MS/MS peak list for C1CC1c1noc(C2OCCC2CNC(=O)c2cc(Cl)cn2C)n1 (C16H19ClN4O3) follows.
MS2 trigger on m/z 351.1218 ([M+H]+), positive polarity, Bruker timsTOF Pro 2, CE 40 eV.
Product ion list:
HIGH (30-100%): 142.006 [C6H5ClNO+]
MID (5-30%): 126.055 [C6H8NO2+] 114.011 [C5H5ClN+]
LOW (0-5%): 96.044 [C5H6NO+] 86.999 83.049 [C5H7O+] 78.034 [C5H4N+]
Collision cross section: 182.0
